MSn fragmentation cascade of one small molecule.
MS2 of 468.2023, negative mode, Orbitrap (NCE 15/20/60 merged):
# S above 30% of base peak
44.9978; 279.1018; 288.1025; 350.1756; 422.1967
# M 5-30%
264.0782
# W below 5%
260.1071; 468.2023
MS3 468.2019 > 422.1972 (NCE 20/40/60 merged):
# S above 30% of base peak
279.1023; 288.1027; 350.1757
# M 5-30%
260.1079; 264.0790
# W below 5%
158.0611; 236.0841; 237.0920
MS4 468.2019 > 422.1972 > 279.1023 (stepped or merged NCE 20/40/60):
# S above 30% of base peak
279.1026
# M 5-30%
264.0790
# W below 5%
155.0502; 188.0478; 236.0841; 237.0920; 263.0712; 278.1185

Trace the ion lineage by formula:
C26H30NO7- -(CH2O2)-> C25H28NO5- -(C7H13NO2)-> C18H15O3-
adduct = [M+HCOO]-
formula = C25H29NO5
smiles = COCCCNC(=O)C(C)Oc1cc(C)cc2oc(=O)c(Cc3ccccc3)c(C)c12
